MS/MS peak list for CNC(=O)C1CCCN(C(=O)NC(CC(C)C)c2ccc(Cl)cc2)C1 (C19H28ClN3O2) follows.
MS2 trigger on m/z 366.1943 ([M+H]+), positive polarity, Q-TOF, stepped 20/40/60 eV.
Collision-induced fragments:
mz 84.081 intens 0.361 "C5H10N+"
mz 89.039 intens 0.040 "C7H5+"
mz 103.055 intens 0.026 "C8H7+"
mz 110.061 intens 0.030 "C6H8NO+"
mz 112.076 intens 0.142 "C6H10NO+"
mz 114.092 intens 0.028 "C6H12NO+"
mz 125.016 intens 1.000 "C7H6Cl+"
mz 139.032 intens 0.107 "C8H8Cl+"
mz 141.103 intens 0.206 "C7H13N2O+"
mz 143.118 intens 0.075 "C7H15N2O+"
mz 169.098 intens 0.987 "C8H13N2O2+"
mz 181.078 intens 0.060 "C11H14Cl+"
mz 186.124 intens 0.562 "C8H16N3O2+"
mz 366.194 intens 0.039 "C19H29ClN3O2+"
Collision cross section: 190.2
